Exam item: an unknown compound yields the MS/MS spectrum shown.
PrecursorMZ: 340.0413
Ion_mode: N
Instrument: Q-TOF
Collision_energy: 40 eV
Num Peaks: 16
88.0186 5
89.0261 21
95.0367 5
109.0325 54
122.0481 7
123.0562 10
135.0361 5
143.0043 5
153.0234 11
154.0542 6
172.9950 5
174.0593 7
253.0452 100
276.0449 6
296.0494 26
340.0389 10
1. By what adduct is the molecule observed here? [M-H]-
2. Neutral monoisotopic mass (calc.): 341.0482
3. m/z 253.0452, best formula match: C11H10FN2O2S-
4. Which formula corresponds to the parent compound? C13H12FN3O5S
5. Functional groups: carboxylic acid; amide; aniline nitrogen; sulfonamide; benzene ring; aryl fluoride
6. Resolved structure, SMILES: Cn1cc(S(=O)(=O)Nc2ccc(C(=O)O)c(F)c2)cc1C(N)=O
7. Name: 4-(5-carbamoyl-1-methyl-1H-pyrrole-3-sulfonamido)-2-fluorobenzoic acid
